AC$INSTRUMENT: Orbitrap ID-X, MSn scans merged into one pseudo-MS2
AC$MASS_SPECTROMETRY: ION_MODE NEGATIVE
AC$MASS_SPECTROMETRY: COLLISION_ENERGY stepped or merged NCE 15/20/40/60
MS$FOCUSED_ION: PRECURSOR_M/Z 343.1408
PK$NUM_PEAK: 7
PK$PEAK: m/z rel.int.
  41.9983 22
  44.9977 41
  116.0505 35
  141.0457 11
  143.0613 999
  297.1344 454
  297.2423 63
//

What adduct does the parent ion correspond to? [M+HCOO]-. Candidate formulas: C16H18N4O2 (-1.3 ppm), C11H19ClN8 (+1.6 ppm), C11H21F3N4S (-4.4 ppm), C10H24Cl2N6 (-4.5 ppm); 15 CHNOPSFCl formulas within 5 ppm. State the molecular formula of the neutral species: C16H18N4O2. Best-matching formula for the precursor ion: C17H19N4O4-. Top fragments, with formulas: 297.1344 C16H17N4O2-, 143.0613 C9H7N2-. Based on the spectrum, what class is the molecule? Carboxylic acids and derivatives / Amino acids, peptides, and analogues. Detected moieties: amide, urea, benzene ring, pyridine, pyrrolidine. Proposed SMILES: O=C(NCC(=O)N1CCCC1)Nc1ccc2cnccc2c1.
